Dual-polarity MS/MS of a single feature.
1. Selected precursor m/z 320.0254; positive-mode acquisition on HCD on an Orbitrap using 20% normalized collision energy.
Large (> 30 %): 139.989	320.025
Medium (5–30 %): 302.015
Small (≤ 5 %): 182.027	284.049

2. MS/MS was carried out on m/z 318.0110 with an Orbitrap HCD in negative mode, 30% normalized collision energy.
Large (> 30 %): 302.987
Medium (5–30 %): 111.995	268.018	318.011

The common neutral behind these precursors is 319.0181 from 320.0254 as [M+H]+, 319.0183 from 318.0110 as [M-H]-.
FORMULA	C14H10ClN3O2S
FRAGMENTS	from the [M+H]+ precursor, 302.015 C14H9ClN3OS+, 139.989 C6H3ClNO+
SMILES	O=C(Nc1nc2ccc(OC)cc2s1)c1cccnc1Cl
